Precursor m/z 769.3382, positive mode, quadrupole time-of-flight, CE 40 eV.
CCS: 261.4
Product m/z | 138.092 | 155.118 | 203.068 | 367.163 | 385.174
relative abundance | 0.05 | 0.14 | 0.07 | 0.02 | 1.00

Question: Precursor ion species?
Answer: [2M+H]+
Question: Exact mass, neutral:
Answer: 384.1661
Question: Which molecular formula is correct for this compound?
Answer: C19H23F3N2O3
Question: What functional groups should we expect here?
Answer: amide, lactam, benzene ring, trifluoromethyl
Question: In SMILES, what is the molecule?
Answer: CC(C)(C(=O)NC1CCC(=O)NC12CCC2)c1ccc(OC(F)(F)F)cc1
Question: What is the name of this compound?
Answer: 2-methyl-N-{6-oxo-5-azaspiro[3.5]nonan-9-yl}-2-[4-(trifluoromethoxy)phenyl]propanamide
